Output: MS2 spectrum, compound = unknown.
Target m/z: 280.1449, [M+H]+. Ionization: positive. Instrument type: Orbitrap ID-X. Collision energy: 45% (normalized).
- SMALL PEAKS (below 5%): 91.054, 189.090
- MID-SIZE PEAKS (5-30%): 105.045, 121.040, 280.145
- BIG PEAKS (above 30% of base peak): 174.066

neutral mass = 279.1372
fragments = 189.090 C10H11N3O+, 174.066 C9H8N3O+, 121.040 C6H5N2O+, 105.045 C6H5N2+
formula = C17H17N3O
smiles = CCC(Cc1ccccc1)c1nc(-c2cccnc2)no1
